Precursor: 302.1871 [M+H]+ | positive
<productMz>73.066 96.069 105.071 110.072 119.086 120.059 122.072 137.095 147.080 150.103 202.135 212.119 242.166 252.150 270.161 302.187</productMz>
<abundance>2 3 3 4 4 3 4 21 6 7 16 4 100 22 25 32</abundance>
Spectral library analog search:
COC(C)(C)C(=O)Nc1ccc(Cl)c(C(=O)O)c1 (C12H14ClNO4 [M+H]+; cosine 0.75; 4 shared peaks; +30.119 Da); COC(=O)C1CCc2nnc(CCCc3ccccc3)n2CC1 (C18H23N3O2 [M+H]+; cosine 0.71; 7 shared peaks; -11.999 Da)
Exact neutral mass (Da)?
301.1790
What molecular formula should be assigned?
C17H23N3O2
Which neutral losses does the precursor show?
CH4O (methanol) to 270.161
Substructures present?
amide; methoxy; benzene ring; pyrazole
What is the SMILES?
COC(C)(C)C(=O)Nc1cc(CCc2ccccc2C)n[nH]1
Instrument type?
Bruker timsTOF Pro 2
Collision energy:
20/40/60 eV combined
CCS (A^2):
177.4
